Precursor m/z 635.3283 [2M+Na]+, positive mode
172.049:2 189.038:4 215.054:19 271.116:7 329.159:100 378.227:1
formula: C15H22N4O3
smiles: CCC1(CC)C(NC(=O)c2nccnc2C(N)=O)CC1OC
instrument: Bruker timsTOF Pro 2
collision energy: 60 eV
ccs: 251.3
